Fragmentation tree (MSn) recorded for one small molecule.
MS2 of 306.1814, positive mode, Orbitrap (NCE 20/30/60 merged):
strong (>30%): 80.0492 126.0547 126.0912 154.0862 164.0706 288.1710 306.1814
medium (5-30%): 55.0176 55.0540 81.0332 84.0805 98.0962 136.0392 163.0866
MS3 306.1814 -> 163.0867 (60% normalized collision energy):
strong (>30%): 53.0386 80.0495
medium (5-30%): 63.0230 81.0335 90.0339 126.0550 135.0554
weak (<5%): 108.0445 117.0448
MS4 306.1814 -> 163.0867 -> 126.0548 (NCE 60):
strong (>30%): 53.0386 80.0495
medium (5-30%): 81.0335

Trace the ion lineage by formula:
C16H24N3O3+ -(C7H13NO2)-> C9H11N2O+
The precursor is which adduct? [M+H]+. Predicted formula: C16H23N3O3. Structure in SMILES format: CCOc1cccc(CC(=O)NC2CCC(=O)NC2(C)C)n1.
